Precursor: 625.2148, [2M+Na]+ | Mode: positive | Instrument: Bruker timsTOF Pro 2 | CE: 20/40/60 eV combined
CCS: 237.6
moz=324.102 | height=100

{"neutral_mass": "301.1126", "formula": "C14H17F2NO4", "fragments": "324.102 C14H17F2NNaO4+"}
